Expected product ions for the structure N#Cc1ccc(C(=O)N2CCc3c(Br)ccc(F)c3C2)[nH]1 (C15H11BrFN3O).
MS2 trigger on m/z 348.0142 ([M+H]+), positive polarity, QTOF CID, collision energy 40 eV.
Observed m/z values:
# above 30% of base peak
119.0243 [C6H3N2O+], 134.0532 [C9H7F+], 177.0591 [C10H8FNO+], 229.9976 [C9H10BrFN+]
# 5-30%
91.0292 [C5H3N2+], 122.0529 [C8H7F+], 150.0708 [C9H9FN+], 151.0792 [C9H10FN+], 200.9714 [C8H7BrF+]
# below 5%
133.0451 [C9H6F+], 148.0586, 150.0484, 159.0465 [C10H6FN+], 178.0571
